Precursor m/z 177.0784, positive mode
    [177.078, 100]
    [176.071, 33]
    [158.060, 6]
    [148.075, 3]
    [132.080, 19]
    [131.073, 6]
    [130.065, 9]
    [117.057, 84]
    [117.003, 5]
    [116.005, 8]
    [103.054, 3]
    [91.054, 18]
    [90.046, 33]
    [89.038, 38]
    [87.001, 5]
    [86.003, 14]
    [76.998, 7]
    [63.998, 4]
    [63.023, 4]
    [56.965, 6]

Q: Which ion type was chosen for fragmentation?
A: [M]+
Q: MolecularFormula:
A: C10H11NO2
Q: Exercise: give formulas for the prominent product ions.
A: 176.071 C10H10NO2+, 158.060 C10H8NO+, 132.080 C9H10N+, 130.065 C9H8N+, 117.057 C8H7N+, 91.054 C7H7+, 90.046 C7H6+, 89.038 C7H5+
Q: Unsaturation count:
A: 6
Q: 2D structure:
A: CN1CCc2ccc(C(=O)O)cc21
Q: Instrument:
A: Orbitrap ID-X, MSn scans merged into one pseudo-MS2
Q: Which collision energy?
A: merged NCE 15/20/40/60
